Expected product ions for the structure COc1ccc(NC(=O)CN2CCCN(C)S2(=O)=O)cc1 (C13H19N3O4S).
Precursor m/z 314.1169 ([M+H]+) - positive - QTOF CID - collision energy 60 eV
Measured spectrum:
70.0653 773
71.0605 807
83.0606 143
85.0761 113
93.0577 160
99.0924 793
108.0120 999
108.0571 115
121.0526 113
122.0591 127
136.0763 427
163.0535 422
